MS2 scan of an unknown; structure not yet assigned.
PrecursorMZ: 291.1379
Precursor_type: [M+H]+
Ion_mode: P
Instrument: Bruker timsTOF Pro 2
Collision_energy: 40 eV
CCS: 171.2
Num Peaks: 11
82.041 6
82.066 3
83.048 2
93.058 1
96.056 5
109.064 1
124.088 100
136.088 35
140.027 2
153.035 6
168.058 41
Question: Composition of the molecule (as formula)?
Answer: C15H19ClN4
Question: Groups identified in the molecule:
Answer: aniline nitrogen, benzene ring, aryl chloride
Question: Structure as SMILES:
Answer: Clc1cc(NCc2nnc3n2CCCC3)ccc1CC
